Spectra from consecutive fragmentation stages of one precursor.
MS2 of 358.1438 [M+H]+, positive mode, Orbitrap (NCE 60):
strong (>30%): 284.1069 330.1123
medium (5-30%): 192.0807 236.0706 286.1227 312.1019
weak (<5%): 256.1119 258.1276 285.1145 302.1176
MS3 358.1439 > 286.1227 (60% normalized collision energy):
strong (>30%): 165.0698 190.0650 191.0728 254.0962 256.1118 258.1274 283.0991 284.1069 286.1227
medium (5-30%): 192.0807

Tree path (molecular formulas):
C23H20NO3+ -(C3H4O2)-> C20H16NO+
1. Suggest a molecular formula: C23H19NO3
2. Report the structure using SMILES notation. CCOC(=O)Cc1cc(-c2ccccc2O)nc2ccc3ccccc3c12
